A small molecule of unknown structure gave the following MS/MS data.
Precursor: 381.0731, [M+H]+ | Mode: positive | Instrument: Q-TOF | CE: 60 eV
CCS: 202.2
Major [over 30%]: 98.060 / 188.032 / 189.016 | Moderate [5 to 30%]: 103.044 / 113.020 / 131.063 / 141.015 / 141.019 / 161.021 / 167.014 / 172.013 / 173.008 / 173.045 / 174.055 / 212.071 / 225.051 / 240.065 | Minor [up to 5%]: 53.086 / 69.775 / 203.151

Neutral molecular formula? C14H15F3N2O5S. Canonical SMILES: CC1(CNS(=O)(=O)c2ccc(C(=O)O)c(C(F)(F)F)c2)CCC(=O)N1.
